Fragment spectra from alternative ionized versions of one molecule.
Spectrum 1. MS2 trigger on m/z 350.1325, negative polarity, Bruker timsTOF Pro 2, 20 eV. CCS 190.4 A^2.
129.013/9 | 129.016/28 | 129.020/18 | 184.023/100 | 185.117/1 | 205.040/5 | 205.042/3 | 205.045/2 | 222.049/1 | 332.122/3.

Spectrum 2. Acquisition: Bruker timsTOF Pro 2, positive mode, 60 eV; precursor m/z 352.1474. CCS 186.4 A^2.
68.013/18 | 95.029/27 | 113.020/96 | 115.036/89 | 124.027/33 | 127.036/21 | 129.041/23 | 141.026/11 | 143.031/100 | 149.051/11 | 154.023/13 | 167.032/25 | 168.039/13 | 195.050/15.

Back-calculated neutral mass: 351.1398 from 350.1325 as [M-H]-; 351.1401 from 352.1474 as [M+H]+.
Formula: C17H19F2N3O3
Fragments: from the [M+H]+ precursor, 143.031 C7H5F2O+; 127.036 C7H5F2+; 115.036 C6H5F2+; 113.020 C6H3F2+; 95.029 C6H4F+
Smiles: O=C(Cc1noc(COc2cc(F)cc(F)c2)n1)NC1CCCCC1
